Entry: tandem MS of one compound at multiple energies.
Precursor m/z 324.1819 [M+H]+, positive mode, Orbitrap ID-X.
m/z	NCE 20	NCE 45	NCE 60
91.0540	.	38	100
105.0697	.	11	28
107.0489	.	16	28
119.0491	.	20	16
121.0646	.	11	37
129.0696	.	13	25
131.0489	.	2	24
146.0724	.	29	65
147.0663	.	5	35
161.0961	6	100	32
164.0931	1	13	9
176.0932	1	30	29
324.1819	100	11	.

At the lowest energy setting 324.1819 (C18H22N5O+) is the base peak; at the highest, 91.0540 (C7H7+) is.
FRAGMENTS: 176.0932 C8H10N5+; 164.0931 C7H10N5+; 161.0961 C11H13O+; 147.0663 C7H7N4+; 131.0489 C9H7O+; 129.0696 C10H9+; 121.0646 C8H9O+; 119.0491 C8H7O+
FORMULA: C18H21N5O
SMILES: COc1cccc(C2CCCN2c2nc(C)nc3c2cnn3C)c1
